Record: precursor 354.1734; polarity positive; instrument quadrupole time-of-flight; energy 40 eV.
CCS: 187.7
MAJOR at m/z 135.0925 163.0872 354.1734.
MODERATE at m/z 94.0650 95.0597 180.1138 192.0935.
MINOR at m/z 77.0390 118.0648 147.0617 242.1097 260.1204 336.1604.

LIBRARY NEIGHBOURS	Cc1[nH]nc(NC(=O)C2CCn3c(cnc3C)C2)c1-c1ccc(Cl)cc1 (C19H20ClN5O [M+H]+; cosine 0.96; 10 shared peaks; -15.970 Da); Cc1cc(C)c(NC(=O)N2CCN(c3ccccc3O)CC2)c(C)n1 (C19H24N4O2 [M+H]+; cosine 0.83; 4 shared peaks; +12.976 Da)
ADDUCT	[M+H]+
NEUTRAL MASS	353.1652
FORMULA	C19H20FN5O
FRAGMENTS	192.0935 C10H11FN3+; 180.1138 C9H14N3O+; 163.0872 C9H11N2O+; 95.0597 C5H7N2+; 94.0650 C6H8N+
RDBE	12
SMILES	Cc1n[nH]c(NC(=O)C2CCn3c(cnc3C)C2)c1-c1ccc(F)cc1
NAME	N-[4-(4-fluorophenyl)-3-methyl-1H-pyrazol-5-yl]-3-methyl-5H,6H,7H,8H-imidazo[1,5-a]pyridine-7-carboxamide
